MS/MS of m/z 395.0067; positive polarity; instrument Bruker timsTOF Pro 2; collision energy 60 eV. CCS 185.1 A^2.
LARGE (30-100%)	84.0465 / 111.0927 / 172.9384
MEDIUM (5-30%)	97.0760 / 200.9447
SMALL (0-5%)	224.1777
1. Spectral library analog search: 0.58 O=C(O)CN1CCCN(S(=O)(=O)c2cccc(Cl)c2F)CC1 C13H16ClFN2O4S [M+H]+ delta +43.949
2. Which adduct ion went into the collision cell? [M+H]+
3. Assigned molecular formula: C13H16BrFN2O4S
4. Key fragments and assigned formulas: 111.0927 C6H11N2+; 97.0760 C5H9N2+
5. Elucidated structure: N(C1CCN(CC(=O)O)CC1)S(=O)(=O)c1ccc(F)c(Br)c1
